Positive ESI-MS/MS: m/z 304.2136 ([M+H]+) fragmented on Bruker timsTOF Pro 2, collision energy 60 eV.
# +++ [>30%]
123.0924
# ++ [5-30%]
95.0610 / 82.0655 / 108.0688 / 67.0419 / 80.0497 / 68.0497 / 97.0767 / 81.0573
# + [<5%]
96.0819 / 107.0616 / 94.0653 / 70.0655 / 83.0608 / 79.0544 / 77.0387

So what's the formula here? C16H25N5O. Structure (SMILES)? CCc1nn(C)cc1CNC1CCCOC1c1nccn1C.
